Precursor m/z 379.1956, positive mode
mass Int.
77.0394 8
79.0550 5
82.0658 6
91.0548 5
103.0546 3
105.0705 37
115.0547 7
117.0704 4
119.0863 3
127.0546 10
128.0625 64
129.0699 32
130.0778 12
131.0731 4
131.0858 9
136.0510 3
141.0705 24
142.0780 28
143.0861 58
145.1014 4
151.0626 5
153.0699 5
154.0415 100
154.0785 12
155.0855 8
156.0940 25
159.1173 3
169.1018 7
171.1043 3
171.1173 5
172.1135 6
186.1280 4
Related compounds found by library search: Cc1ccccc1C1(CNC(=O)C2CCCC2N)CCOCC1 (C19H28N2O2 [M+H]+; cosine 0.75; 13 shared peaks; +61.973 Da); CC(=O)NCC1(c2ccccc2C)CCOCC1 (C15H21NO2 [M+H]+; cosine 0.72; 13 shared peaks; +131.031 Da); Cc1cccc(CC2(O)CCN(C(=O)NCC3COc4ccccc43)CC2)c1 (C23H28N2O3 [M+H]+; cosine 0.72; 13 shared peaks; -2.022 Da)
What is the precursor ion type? [M+H]+
Which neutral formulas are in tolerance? C21H28ClFN2O (+2.4 ppm), C19H24F2N4O2 (+4.2 ppm), C21H30O4S (+4.9 ppm), C16H30F4O3S (+8.3 ppm); 67 CHNOPSFCl formulas within 10 ppm
Predicted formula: C19H24F2N4O2
Which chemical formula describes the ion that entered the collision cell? C19H25F2N4O2+
Library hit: N-[5-(difluoromethyl)-1-methyl-1H-pyrazol-4-yl]-4-hydroxy-4-[(3-methylphenyl)methyl]piperidine-1-carboxamide
Candidate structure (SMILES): Cc1cccc(CC2(O)CCN(C(=O)Nc3cnn(C)c3C(F)F)CC2)c1
Instrument: Bruker timsTOF Pro 2
Which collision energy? 60 eV
